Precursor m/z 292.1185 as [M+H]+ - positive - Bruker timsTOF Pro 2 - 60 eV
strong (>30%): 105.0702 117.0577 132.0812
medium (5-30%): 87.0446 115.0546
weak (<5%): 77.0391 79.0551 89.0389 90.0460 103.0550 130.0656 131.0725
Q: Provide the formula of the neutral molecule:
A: C15H17NO5
Q: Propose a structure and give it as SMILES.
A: O=C(O)C1c2ccccc2CCN1C(=O)C1COCCO1
